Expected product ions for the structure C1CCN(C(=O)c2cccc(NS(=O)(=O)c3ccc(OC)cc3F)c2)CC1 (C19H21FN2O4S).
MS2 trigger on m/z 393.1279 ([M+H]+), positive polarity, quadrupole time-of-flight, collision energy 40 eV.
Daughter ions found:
+++ (> 30 %):
204.126	308.040 [C14H11FNO4S+]
++ (5–30 %):
119.038	173.008 [C7H6FO2S+]	189.003 [C7H6FO3S+]	203.119	393.129 [C19H22FN2O4S+]
+ (≤ 5 %):
93.058	120.045	120.082	121.053	150.093	151.100
